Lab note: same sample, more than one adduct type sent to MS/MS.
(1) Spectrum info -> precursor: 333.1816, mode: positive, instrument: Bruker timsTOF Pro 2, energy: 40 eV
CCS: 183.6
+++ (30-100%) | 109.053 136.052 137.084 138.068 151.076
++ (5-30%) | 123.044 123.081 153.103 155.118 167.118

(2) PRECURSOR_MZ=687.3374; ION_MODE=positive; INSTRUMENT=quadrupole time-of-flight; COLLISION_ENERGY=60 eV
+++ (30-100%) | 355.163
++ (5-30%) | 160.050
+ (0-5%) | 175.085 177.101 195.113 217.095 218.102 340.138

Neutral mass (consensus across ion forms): 332.1743 from 333.1816 as [M+H]+; 332.1741 from 687.3374 as [2M+Na]+
Q: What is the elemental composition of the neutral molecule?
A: C18H24N2O4
Q: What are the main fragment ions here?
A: from the [2M+Na]+ precursor, 355.163 C18H24N2NaO4+
Q: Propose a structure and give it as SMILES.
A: O(CC(=O)N1CCCC2C(=O)N(C)CC21)c1ccc(C)cc1OC
